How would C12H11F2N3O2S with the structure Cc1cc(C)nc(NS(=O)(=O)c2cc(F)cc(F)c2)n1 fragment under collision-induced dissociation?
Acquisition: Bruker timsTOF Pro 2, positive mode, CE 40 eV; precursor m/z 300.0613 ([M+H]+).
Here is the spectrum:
# mass/charge,norm. int.,ion
83.061,48,
95.061,220,
96.069,517,
107.062,37,
113.021,187,C6H3F2+
123.080,999,
141.027,20,
234.084,27,
